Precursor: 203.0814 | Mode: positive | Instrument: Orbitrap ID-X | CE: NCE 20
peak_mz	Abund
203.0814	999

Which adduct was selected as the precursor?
[M+H]+
Write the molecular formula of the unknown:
C11H10N2O2
